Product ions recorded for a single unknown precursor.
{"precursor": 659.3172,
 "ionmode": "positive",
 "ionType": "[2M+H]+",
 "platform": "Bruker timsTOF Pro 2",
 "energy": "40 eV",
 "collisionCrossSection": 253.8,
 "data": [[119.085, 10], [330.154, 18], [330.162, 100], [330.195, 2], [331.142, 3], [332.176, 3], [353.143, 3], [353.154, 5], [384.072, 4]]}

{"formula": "C18H20FN3O2", "smiles": "O=C(c1ccn(-c2cccc(F)c2)n1)N1CC2CCCC2(CO)C1", "name": "rac-[(3aR,6aR)-2-[1-(3-fluorophenyl)-1H-pyrazole-3-carbonyl]-octahydrocyclopenta[c]pyrrol-3a-yl]methanol"}
